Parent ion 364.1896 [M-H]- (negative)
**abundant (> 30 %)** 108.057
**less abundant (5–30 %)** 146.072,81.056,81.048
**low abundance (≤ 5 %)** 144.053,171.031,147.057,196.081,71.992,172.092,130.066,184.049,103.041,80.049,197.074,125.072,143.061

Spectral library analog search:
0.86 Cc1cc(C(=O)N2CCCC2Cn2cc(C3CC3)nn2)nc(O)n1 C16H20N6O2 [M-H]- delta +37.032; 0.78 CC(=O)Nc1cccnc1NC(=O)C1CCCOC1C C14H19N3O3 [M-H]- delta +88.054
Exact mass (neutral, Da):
365.1964
Determine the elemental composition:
C19H23N7O
Enter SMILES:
Cc1cc2ncc(C(=O)N3CCCC3Cn3cc(C4CC4)nn3)c(C)n2n1
MS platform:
Bruker timsTOF Pro 2
Energy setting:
60 eV
CCS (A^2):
188.4
